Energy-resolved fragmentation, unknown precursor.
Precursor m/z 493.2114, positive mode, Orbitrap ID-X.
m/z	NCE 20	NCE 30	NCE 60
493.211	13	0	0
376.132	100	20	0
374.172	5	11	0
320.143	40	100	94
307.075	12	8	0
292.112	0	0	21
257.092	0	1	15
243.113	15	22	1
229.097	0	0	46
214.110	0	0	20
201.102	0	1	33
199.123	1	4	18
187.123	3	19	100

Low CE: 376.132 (C18H22N3O4S+) most intense. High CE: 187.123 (C12H15N2+) most intense.
ADDUCT	[M+H]+
FRAGMENTS	376.132 C18H22N3O4S+; 320.143 C16H22N3O2S+; 307.075 C14H15N2O4S+; 257.092 C14H13N2O3+; 243.113 C14H15N2O2+; 229.097 C13H13N2O2+; 201.102 C12H13N2O+; 199.123 C13H15N2+
FORMULA	C23H32N4O6S
SMILES	O=C(CN1C(=O)C2CCCCN2c2ccc(S(=O)(=O)N3CCCC3)cc21)NCC1COCCO1
